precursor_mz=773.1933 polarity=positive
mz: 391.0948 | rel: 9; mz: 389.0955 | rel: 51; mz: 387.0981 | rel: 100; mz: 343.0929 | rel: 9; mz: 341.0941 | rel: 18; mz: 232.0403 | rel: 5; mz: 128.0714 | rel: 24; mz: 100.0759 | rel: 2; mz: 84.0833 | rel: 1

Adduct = [2M+H]+
Neutral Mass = 386.0912
Formula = C16H20Cl2N4O3
Fragments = 232.0403 C9H12Cl2N3+; 128.0714 C6H10NO2+
Groups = carboxylic acid; amide; tertiary amine; pyridine; piperazine; pyrrolidine; aryl chloride
Smiles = O=C(O)C1CCCN1CC(=O)N1CCN(c2ncc(Cl)cc2Cl)CC1
Name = 1-{2-[4-(3,5-dichloropyridin-2-yl)piperazin-1-yl]-2-oxoethyl}pyrrolidine-2-carboxylic acid
Instrument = Bruker timsTOF Pro 2
Collision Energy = stepped 20/40/60 eV
Ccs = 256.0
